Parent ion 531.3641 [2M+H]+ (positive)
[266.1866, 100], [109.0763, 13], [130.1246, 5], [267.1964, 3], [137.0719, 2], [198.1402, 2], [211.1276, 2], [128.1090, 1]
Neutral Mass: 265.1790
Formula: C14H23N3O2
Fragments: 266.1866 C14H24N3O2+, 130.1246 C7H16NO+, 109.0763 C6H9N2+
Smiles: Cc1n[nH]c(C)c1CC(=O)N1CCOC(C(C)C)C1
Instrument: Bruker timsTOF Pro 2
Collision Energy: 20/40/60 eV combined
Ccs: 248.1
